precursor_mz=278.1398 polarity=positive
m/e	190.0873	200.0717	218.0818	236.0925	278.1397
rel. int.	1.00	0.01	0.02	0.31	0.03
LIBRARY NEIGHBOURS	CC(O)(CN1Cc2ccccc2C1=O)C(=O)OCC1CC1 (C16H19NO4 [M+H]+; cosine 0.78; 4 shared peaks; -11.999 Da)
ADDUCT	[M+H]+
FORMULA	C15H19NO4
PRECURSOR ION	C15H20NO4+
SMILES	CC(C)OC(=O)C(C)(O)CN1Cc2ccccc2C1=O
NAME	propan-2-yl 2-hydroxy-2-methyl-3-(1-oxo-2,3-dihydro-1H-isoindol-2-yl)propanoate
INSTRUMENT	Bruker timsTOF Pro 2
COLLISION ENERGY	20 eV
